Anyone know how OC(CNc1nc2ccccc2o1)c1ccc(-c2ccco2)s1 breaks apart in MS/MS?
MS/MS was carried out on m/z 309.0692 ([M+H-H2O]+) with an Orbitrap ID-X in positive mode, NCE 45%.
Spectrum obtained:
115.0538 (6), 123.0258 (14), 130.0646 (8), 131.0486 (6), 147.0259 (50), 175.0209 (44), 176.0286 (83), 190.0315 (6), 216.0347 (100), 217.0188 (21), 247.0862 (10), 252.0471 (13), 275.0810 (6), 280.0422 (43), 292.0423 (10), 309.0689 (15)
